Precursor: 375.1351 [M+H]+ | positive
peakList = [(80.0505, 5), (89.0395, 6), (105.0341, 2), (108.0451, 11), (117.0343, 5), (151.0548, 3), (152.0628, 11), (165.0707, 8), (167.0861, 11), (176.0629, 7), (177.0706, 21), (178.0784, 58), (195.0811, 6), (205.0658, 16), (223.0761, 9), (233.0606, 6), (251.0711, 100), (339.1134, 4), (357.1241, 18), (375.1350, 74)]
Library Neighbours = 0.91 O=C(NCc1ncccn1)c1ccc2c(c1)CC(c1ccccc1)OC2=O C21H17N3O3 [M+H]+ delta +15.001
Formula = C22H18N2O4
Name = 1-oxo-N-[(6-oxo-1,6-dihydropyridin-2-yl)methyl]-3-phenyl-3,4-dihydro-1H-2-benzopyran-6-carboxamide
Smiles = O=C(NCc1cccc(=O)[nH]1)c1ccc2c(c1)CC(c1ccccc1)OC2=O
Instrument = Bruker timsTOF Pro 2
Collision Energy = stepped 20/40/60 eV
Ccs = 201.1
